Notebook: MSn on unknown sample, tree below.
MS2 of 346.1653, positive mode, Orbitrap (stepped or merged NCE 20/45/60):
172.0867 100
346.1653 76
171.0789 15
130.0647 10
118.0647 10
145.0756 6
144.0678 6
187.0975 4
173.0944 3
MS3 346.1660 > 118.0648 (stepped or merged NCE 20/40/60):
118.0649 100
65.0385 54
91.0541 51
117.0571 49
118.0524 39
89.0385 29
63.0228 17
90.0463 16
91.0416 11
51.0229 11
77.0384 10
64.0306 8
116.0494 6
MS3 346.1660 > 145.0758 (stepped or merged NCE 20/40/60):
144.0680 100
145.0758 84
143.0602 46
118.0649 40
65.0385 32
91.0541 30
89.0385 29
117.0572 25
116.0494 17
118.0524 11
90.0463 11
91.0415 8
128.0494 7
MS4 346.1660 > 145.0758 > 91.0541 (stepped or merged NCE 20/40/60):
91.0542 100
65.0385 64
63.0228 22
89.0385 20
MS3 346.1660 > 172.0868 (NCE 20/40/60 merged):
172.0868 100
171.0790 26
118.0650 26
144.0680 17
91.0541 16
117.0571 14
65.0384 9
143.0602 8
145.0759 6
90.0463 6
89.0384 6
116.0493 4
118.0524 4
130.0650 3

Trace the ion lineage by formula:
C20H20N5O+ -(C12H12N4O)-> C8H8N+
C20H20N5O+ -(C11H11N3O)-> C9H9N2+ -(C2H2N2)-> C7H7+
C20H20N5O+ -(C10H10N2O)-> C10H10N3+
ADDUCT: [M+H]+
FORMULA: C20H19N5O
SMILES: Cn1nccc1-c1ccc(CNC(=O)Cn2ccc3ccccc32)cn1
